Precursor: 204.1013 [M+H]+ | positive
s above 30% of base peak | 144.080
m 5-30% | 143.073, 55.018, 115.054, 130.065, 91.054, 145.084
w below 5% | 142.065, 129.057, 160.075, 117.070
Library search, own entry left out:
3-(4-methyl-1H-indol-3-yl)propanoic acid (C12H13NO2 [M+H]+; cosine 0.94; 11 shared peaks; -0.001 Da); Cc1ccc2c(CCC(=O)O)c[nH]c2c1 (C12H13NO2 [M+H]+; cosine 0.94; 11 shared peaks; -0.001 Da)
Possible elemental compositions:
C7H14ClN5 (+1.2 ppm), C12H13NO2 (-3.0 ppm), C7H13F4NO (+3.4 ppm), C5H10FN7O (+4.6 ppm)
What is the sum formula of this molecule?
C12H13NO2
What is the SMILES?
c1(CCC(=O)O)c[nH]c2c(C)cccc12
Assigned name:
3-(7-methyl-1h-indol-3-yl)propanoic acid
Which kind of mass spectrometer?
Orbitrap ID-X
Energy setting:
60% (normalized)
